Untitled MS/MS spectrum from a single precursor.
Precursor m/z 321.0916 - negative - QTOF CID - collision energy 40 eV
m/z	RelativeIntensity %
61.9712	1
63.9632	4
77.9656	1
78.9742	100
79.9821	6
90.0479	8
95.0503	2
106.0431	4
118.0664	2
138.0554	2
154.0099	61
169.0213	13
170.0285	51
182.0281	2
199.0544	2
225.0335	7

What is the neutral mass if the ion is [M-H]-? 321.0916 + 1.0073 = 322.0989 Da.
Tolerance 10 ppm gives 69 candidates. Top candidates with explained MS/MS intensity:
C15H18N2O4S +0.5 ppm, 100%
C10H19ClN6O2S +3.1 ppm, 100%
C9H19N6O3PS +3.7 ppm, 100%
Fragment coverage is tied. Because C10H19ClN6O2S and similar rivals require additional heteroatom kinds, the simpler C15H18N2O4S is chosen (+0.5 ppm; RDBE 8).
Given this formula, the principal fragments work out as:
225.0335 C9H9N2O3S-, loss of C6H8O
170.0285 C7H8NO2S-, loss of C8H9NO2
169.0213 C7H7NO2S-, loss of C8H10NO2
154.0099 C7H6O2S-, loss of C8H11N2O2
90.0479 C7H6-, loss of C8H11N2O4S
79.9821 H2NO2S-, loss of C15H15NO2
78.9742 HNO2S-, loss of C15H16NO2
Bond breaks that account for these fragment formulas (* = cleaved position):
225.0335 *C(=O)NCCc1ccc(S(N)(=O)=O)cc1
170.0285 *Cc1ccc(S(N)(=O)=O)cc1
169.0213 *Cc1ccc(S(N)(=O)=O)cc1
154.0099 *Cc1ccc(S(*)(=O)=O)cc1
Taken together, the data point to Cc1cc(C(=O)NCCc2ccc(S(N)(=O)=O)cc2)c(C)o1 (C15H18N2O4S).
